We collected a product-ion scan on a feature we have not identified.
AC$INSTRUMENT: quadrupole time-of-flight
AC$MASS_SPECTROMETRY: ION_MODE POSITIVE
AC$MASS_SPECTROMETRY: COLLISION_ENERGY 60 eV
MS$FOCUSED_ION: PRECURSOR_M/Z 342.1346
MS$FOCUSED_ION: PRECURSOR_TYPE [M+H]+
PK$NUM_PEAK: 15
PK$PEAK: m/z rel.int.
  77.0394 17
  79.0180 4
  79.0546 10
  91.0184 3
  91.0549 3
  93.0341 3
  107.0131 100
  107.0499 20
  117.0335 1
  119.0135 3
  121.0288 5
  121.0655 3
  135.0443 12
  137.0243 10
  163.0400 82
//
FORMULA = C19H19NO5
GROUPS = ester; amide; methoxy; benzene ring
SMILES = COC(=O)C(c1ccccc1)N(C)C(=O)c1cccc2c1OCCO2
